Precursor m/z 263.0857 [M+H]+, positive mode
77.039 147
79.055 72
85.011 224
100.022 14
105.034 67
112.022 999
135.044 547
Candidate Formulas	C13H14N2O2S (+3.1 ppm), C10H13ClF2N4 (-4.8 ppm), C7H14ClF3N4O (-9.2 ppm); 33 CHNOPSFCl formulas within 10 ppm
Formula	C13H14N2O2S
Name	[(1,3-dioxaindan-4-yl)methyl][(4-methyl-1,3-thiazol-5-yl)methyl]amine
Smiles	Cc1ncsc1CNCc1cccc2c1OCO2
Instrument	Bruker timsTOF Pro 2
Collision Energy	40 eV
